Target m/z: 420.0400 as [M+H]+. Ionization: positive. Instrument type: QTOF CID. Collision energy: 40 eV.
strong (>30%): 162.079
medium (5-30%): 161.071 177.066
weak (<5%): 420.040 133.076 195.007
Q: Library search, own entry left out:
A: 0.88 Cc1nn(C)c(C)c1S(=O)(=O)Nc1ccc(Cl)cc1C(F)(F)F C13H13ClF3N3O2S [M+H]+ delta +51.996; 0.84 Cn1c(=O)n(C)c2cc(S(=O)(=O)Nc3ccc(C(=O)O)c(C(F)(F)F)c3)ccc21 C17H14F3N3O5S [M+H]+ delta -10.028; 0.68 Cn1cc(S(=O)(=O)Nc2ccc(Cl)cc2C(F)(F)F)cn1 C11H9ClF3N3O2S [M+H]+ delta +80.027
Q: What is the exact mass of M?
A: 419.0318
Q: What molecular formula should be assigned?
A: C16H13ClF3N3O3S
Q: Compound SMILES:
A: C(F)(F)(F)c1ccc(Cl)c(NS(=O)(=O)c2ccc3c(c2)n(C)c(=O)n3C)c1
